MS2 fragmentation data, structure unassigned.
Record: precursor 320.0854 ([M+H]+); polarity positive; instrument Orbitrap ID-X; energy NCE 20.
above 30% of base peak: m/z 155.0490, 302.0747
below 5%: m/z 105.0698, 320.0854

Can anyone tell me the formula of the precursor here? C18H14N3OS+
Which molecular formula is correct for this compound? C18H13N3OS
Which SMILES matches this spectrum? Cc1ccc2nsnc2c1NC(=O)c1cccc2ccccc12
